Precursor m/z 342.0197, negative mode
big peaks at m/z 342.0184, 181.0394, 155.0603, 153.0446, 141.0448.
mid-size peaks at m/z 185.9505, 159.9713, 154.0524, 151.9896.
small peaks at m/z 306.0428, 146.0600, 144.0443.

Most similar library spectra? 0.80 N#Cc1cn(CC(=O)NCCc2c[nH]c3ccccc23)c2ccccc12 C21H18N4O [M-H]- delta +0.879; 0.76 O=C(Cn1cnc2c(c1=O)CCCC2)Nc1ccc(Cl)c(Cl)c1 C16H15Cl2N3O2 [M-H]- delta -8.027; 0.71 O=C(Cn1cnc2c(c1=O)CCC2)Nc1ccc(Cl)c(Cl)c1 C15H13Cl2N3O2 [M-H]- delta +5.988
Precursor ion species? [M-H]-
Molecular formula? C17H11Cl2N3O
Assign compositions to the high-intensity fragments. 185.9505 C7H2Cl2NO-; 181.0394 C11H5N2O-; 159.9713 C6H4Cl2N-; 155.0603 C10H7N2-; 154.0524 C10H6N2-; 153.0446 C10H5N2-; 151.9896 C7H3ClNO-; 141.0448 C9H5N2-
Propose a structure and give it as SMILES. N#Cc1cn(CC(=O)Nc2cccc(Cl)c2Cl)c2ccccc12
Putative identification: 2-(3-cyano-1H-indol-1-yl)-N-(2,3-dichlorophenyl)acetamide
Instrument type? Orbitrap ID-X
Collision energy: NCE 30
